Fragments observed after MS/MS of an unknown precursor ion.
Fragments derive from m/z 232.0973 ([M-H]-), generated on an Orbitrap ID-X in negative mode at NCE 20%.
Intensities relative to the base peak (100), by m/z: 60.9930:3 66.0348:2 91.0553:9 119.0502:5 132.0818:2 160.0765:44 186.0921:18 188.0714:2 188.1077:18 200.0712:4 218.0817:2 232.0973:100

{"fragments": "200.0712 C12H10NO2-, 188.1077 C12H14NO-, 186.0921 C12H12NO-, 160.0765 C10H10NO-, 119.0502 C8H7O-, 91.0553 C7H7-", "neutral_losses": "CO2 (carbon dioxide) to 188.1077; CH2O2 (formic acid (or H2O + CO)) to 186.0921", "formula": "C13H15NO3", "groups": "carboxylic acid; amide; benzene ring; pyrrolidine", "smiles": "Cc1cccc(C(=O)N2CCCC2C(=O)O)c1"}
